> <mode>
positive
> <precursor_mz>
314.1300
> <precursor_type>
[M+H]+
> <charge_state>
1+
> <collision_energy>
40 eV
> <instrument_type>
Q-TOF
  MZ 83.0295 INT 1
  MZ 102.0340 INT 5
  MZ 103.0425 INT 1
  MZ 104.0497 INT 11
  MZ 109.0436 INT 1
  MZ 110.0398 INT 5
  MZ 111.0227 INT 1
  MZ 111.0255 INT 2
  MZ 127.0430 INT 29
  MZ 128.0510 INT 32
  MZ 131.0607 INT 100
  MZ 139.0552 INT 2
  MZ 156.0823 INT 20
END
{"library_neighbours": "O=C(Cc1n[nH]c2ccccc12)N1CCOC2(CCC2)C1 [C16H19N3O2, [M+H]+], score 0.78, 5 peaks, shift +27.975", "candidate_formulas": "C17H16FN3O2 (+0.2 ppm), C14H20ClF4N (+2.2 ppm), C17H19N3OS (-6.9 ppm); 35 CHNOPSFCl formulas within 10 ppm", "formula": "C17H16FN3O2", "smiles": "CCOc1cc(F)ccc1NC(=O)CNc1ccc(C#N)cc1", "name": "2-[(4-cyanophenyl)amino]-N-(2-ethoxy-4-fluorophenyl)acetamide"}
